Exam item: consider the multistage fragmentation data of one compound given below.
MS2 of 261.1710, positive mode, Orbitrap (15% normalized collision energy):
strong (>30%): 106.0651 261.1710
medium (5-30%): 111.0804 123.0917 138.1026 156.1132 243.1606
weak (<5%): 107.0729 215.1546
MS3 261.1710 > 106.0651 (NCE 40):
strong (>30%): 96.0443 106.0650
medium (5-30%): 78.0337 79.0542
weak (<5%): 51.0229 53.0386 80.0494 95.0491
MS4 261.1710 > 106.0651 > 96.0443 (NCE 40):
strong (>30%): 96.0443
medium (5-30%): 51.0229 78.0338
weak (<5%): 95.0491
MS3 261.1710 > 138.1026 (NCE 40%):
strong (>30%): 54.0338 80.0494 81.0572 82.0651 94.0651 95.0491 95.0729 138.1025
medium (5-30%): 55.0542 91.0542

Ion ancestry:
C14H21N4O+ -(C7H13N3O)-> C7H8N+
C14H21N4O+ -(C7H9NO)-> C7H12N3+
{"adduct": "[M+H]+", "formula": "C14H20N4O", "smiles": "CC(C)C(O)Cc1cn(C(C)c2ccccn2)nn1"}
